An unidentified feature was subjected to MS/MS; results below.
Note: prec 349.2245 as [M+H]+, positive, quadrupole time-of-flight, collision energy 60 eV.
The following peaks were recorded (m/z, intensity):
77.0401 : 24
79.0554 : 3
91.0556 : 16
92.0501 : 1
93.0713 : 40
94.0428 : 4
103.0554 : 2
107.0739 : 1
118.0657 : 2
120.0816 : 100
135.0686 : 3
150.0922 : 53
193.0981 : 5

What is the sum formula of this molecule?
C18H28N4O3
Elucidated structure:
COc1c(C)cnc(CNC(=O)NCCC(=O)NC2CCCC2)c1C
